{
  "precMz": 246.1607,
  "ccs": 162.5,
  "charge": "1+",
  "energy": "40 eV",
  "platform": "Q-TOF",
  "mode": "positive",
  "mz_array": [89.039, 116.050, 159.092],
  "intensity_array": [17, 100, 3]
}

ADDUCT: [M+H]+
FORMULA: C14H19N3O
FRAGMENTS: 116.050 C8H6N+, 89.039 C7H5+
SMILES: N(CCCC)(CC(N)=O)Cc1ccc(C#N)cc1
